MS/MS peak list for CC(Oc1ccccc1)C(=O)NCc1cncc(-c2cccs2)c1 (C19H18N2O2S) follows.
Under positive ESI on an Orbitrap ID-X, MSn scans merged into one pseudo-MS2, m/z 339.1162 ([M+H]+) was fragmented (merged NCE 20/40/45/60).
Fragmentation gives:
Abundant (over 30%): 339.1160 [C19H19N2O2S+]	189.0480 [C10H9N2S+] | Less abundant (5 to 30%): 188.0528	174.0371 [C10H8NS+]	162.0371 [C9H8NS+]	156.0680	91.0541 [C7H7+]	78.0337 [C5H4N+]
